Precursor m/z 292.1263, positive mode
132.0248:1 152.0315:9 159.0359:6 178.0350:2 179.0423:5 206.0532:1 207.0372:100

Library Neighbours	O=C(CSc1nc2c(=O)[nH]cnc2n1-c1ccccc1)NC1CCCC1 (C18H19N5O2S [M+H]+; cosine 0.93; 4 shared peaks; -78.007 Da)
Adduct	[M+H]+
Neutral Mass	291.1183
Formula	C15H15F2N3O
Groups	amide; benzene ring; pyrazole; aryl fluoride
Name	N-cyclopentyl-1-(2,4-difluorophenyl)-1H-pyrazole-3-carboxamide
Smiles	O=C(NC1CCCC1)c1ccn(-c2ccc(F)cc2F)n1
Instrument	Bruker timsTOF Pro 2
Collision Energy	40 eV
Ccs	167.8
